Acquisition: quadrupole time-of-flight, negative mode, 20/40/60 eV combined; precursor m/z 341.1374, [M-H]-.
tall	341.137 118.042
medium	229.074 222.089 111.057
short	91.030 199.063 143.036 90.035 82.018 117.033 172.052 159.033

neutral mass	342.1440
precursor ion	C16H17N6O3-
fragments	229.074 C11H9N4O2-; 222.089 C10H12N3O3-; 118.042 C6H4N3-; 111.057 C5H7N2O-; 91.030 C5H3N2-
formula	C16H18N6O3
smiles	CCn1cc(OC2COCC2NC(=O)c2cnn3ccncc23)cn1
name	N-[(3S,4S)-4-[(1-ethyl-1H-pyrazol-4-yl)oxy]oxolan-3-yl]pyrazolo[1,5-a]pyrazine-3-carboxamide
